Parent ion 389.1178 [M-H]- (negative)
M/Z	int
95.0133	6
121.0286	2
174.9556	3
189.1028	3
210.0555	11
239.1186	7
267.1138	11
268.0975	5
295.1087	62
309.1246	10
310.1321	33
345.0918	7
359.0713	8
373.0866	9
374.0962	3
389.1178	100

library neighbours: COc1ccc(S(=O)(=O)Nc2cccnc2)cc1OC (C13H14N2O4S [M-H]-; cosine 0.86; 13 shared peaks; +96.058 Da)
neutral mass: 390.1249
formula: C19H22N2O5S
fragments: 373.0866 C18H17N2O5S-; 359.0713 C17H15N2O5S-; 345.0918 C17H17N2O4S-
smiles: COc1ccc(S(=O)(=O)Nc2ccc(N3CCCC3=O)c(C)c2)cc1OC
instrument: Orbitrap ID-X
collision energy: NCE 20/45/60 merged
